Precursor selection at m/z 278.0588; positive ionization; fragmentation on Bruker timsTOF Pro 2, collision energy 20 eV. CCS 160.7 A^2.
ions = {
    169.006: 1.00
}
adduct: [M+H]+
neutral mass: 277.0506
formula: C14H12ClNO3
name: (pyridin-2-yl)methyl 4-chloro-2-methoxybenzoate
smiles: COc1cc(Cl)ccc1C(=O)OCc1ccccn1
